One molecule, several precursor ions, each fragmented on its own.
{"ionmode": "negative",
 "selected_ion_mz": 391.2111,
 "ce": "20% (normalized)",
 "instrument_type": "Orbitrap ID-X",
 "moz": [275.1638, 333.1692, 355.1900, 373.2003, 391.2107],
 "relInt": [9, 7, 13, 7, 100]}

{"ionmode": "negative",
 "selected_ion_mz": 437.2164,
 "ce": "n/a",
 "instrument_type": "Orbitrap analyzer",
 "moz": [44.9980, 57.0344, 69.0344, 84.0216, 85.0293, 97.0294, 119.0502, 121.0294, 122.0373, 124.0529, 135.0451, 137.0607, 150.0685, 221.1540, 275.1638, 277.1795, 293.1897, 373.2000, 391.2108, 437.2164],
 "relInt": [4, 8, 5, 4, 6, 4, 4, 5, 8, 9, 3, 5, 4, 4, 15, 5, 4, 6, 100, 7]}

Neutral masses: 392.2184 from 391.2111 as [M-H]-; 392.2182 from 437.2164 as [M+HCOO]-.
Question: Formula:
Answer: C22H32O6
Question: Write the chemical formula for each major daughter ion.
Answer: from the [M-H]- precursor, 373.2003 C22H29O5-; 355.1900 C22H27O4-; 333.1692 C19H25O5-; 275.1638 C17H23O3-
Question: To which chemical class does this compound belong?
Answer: Oxepanes
Question: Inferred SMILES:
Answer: C=C1C(O)C(O)C2(CC3C(C)=CCC4C(C)(C(=O)O)CCCC34C)OC2C1O
Question: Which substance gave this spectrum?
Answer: Epoxyphomalin C
